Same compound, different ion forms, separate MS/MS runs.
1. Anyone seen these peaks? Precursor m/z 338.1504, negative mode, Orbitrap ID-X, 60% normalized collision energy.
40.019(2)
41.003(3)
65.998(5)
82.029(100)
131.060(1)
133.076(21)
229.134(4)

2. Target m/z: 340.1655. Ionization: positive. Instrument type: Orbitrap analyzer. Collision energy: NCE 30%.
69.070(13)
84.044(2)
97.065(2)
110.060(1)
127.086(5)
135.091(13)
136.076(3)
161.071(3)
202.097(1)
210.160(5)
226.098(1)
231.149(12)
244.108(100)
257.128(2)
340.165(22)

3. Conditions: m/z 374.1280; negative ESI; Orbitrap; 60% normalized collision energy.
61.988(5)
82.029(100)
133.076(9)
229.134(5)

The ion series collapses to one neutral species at 339.1577 from 338.1504 as [M-H]-, 339.1582 from 340.1655 as [M+H]+, 339.1586 from 374.1280 as [M+Cl]-.
1. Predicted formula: C19H21N3O3
2. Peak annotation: from the [M-H]- precursor, 229.134 C14H17N2O-; 82.029 C4H4NO-; 65.998 C3NO-
3. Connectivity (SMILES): Cc1oncc1C(=O)Nc1ccc2c(c1)N(C(=O)C1CCCC1)CC2
